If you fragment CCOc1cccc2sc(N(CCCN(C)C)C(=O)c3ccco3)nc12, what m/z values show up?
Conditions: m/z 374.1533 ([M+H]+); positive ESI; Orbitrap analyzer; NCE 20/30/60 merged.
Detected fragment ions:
mz[58.0649]=23
mz[84.0805]=3
mz[86.0961]=31
mz[95.0124]=94
mz[99.0438]=13
mz[127.0751]=8
mz[142.0861]=20
mz[170.1175]=71
mz[177.0481]=2
mz[179.0272]=2
mz[205.0429]=5
mz[207.0583]=4
mz[235.0902]=5
mz[301.0644]=2
mz[329.0951]=100
mz[374.1530]=69
